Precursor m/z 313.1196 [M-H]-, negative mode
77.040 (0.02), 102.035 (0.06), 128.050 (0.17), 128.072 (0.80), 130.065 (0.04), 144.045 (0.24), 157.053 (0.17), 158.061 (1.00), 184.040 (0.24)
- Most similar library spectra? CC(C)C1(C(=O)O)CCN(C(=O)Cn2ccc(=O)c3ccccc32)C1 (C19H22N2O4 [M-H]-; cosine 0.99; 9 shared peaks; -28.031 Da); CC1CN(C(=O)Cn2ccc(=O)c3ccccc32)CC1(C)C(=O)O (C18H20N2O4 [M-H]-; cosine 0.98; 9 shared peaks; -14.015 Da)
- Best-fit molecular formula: C17H18N2O4
- Which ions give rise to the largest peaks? 184.040 C11H6NO2-; 158.061 C10H8NO-; 157.053 C10H7NO-; 144.045 C9H6NO-; 130.065 C9H8N-; 128.072 C6H10NO2-; 128.050 C9H6N-
- Output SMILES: CC1(C(=O)O)CCN(C(=O)Cn2ccc(=O)c3ccccc32)C1
- MS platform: Bruker timsTOF Pro 2
- Which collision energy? 40 eV
- CCS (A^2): 175.4
